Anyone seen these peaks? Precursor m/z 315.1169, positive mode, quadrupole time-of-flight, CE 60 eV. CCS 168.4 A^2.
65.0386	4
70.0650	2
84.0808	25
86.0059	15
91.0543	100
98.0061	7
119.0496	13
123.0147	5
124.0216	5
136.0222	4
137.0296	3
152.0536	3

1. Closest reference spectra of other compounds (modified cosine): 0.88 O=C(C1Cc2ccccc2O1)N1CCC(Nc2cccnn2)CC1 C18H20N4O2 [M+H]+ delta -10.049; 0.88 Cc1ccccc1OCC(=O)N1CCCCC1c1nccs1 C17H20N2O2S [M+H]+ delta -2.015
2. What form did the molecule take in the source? [M+H]+
3. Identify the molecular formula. C17H18N2O2S
4. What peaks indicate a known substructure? 91.0543 = benzyl/tropylium; 84.0808 = tetrahydropyridinium (piperidine type)
5. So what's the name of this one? 1-(2,3-dihydro-1-benzofuran-2-carbonyl)-2-(1,3-thiazol-2-yl)piperidine
6. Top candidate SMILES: O=C(C1Cc2ccccc2O1)N1CCCCC1c1nccs1
